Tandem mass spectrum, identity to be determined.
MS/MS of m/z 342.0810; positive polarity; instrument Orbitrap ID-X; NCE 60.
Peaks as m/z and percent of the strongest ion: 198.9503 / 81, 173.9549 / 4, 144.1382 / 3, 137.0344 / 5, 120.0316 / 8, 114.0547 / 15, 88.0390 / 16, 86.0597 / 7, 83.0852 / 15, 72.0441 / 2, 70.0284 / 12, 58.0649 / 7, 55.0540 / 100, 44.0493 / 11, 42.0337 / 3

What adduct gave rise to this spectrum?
[M+H]+
Formula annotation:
C14H20BrN3O2
SMILES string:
CC(C)CC1COCCN1C(=O)Nc1ccncc1Br
